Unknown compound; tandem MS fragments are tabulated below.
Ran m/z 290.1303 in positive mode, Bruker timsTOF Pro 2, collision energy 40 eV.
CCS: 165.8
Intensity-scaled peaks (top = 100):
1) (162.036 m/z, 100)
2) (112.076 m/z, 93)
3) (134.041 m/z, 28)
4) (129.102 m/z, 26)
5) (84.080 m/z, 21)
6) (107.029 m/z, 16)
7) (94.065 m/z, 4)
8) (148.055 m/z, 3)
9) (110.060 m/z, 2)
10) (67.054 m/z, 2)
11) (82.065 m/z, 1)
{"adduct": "[M+H]+", "formula": "C15H16FN3O2", "smiles": "NC(=O)C1CCN(C(=O)c2cc3cc(F)ccc3[nH]2)CC1"}
